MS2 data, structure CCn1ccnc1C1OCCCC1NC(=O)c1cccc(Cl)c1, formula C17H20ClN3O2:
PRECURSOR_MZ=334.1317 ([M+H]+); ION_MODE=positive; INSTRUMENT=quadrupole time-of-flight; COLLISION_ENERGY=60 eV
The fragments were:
75.0237 7 C6H3+
81.0457 13 C4H5N2+
82.0533 21 C4H6N2+
95.0613 4 C5H7N2+
97.0768 4 C5H9N2+
109.0400 3 C5H5N2O+
109.0766 12 C6H9N2+
110.0841 12 C6H10N2+
111.0002 100 C6H4Cl+
111.0924 4 C6H11N2+
119.0609 3 C7H7N2+
121.0766 6 C7H9N2+
123.0559 10 C6H7N2O+
123.0923 5 C7H11N2+
133.0765 5 C8H9N2+
137.0719 8
138.9951 54 C7H4ClO+
149.1080 5 C9H13N2+
151.0873 13 C8H11N2O+
179.1189 5
Collision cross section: 180.5
